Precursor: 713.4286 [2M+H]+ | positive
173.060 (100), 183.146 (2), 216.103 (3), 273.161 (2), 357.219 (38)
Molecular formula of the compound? C21H28N2O3. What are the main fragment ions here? 357.219 C21H29N2O3+; 173.060 C11H9O2+. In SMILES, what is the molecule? Cc1cc2occ(C(=O)N3CCN(C4CCOCC4)CC3C)c2cc1C. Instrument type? Bruker timsTOF Pro 2. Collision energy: 60 eV. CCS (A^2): 268.1.
